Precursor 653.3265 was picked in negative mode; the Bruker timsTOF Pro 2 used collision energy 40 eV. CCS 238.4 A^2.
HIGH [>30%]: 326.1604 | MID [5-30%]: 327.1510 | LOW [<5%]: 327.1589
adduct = [2M-H]-
formula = C15H20F3N5
rdbe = 7
